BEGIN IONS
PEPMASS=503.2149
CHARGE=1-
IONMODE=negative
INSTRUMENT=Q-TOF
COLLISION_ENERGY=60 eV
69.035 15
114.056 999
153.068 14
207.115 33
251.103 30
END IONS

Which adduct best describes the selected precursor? [2M-H]-. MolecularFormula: C12H16N2O4. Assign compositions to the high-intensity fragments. 207.115 C11H15N2O2-; 114.056 C5H8NO2-. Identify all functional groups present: carboxylic acid; amide; pyrrolidine. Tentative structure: Cc1noc(C)c1CC(=O)N1CCC(C(=O)O)C1.
